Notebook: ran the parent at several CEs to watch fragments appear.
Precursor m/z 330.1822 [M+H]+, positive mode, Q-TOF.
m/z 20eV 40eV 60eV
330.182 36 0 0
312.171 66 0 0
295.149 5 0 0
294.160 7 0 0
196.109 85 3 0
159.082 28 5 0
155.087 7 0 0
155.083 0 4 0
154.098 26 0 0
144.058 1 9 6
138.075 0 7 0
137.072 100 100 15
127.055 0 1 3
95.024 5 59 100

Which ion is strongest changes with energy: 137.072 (C7H9N2O+) at the low end, 95.024 (C4H3N2O+) at the high end.
Assign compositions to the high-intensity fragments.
312.171 C18H22N3O2+; 196.109 C9H14N3O2+; 159.082 C11H11O+; 154.098 C7H12N3O+; 137.072 C7H9N2O+; 95.024 C4H3N2O+
Elemental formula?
C18H23N3O3
Compound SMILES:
COc1cccc(C2CC(O)CN2C(=O)c2cn(C(C)C)cn2)c1
